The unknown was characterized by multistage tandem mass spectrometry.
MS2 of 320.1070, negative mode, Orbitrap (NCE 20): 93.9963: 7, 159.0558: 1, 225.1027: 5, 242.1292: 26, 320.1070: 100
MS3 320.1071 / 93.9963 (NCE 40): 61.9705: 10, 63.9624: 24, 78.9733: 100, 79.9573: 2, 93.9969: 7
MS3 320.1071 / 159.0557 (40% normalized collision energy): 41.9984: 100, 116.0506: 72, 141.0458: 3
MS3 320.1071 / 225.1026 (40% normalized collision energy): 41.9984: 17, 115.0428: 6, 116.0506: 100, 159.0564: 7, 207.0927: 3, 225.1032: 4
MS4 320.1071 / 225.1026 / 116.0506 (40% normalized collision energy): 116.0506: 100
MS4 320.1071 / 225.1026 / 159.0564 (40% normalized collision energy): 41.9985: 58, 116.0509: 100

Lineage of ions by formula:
C15H18N3O3S-, minus C14H14N2O gives CH4NO2S-
C15H18N3O3S-, minus C6H11NO2S gives C9H7N2O-
C15H18N3O3S-, minus CH5NO2S gives C14H13N2O-, minus C6H7NO gives C8H6N-
C15H18N3O3S-, minus CH5NO2S gives C14H13N2O-, minus C5H6 gives C9H7N2O-
ADDUCT: [M-H]-
FORMULA: C15H19N3O3S
SMILES: CS(=O)(=O)N1CCCC(NC(=O)c2cc3ccccc3[nH]2)C1
